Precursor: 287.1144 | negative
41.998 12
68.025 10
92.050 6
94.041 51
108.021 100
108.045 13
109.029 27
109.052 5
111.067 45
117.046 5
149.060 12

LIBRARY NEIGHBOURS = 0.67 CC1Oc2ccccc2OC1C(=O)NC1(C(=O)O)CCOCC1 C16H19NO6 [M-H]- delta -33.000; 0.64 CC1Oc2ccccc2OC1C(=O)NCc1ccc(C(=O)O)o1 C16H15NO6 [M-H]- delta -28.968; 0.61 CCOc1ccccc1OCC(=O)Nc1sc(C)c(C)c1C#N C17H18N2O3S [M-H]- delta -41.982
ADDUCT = [M-H]-
FORMULA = C14H16N4O3
PRECURSOR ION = C14H15N4O3-
DIAGNOSTIC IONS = 41.998 = cyanate
SMILES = C1(C(=O)NC(C)c2ncn[nH]2)Oc2ccccc2OC1C
INSTRUMENT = Orbitrap ID-X
COLLISION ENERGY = 60% (normalized)
